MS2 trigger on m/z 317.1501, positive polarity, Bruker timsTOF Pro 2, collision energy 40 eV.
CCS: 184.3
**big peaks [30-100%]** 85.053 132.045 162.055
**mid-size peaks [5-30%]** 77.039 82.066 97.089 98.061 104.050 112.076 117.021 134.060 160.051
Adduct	[M+H]+
Formula	C17H20N2O4
Smiles	O=C(COc1ccc(C#N)c(OC)c1)N1CCOCC1C1CC1
